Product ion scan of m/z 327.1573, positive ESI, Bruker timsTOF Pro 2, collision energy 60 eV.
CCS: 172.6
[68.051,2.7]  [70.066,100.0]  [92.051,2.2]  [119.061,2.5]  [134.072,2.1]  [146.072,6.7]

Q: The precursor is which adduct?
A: [M+H]+
Q: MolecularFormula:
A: C16H18N6O2
Q: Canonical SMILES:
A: CC(=O)N1CCCC1c1noc(Cn2ncc3cc(C)cnc32)n1
Q: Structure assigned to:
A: 1-{2-[5-({5-methyl-1H-pyrazolo[3,4-b]pyridin-1-yl}methyl)-1,2,4-oxadiazol-3-yl]pyrrolidin-1-yl}ethan-1-one
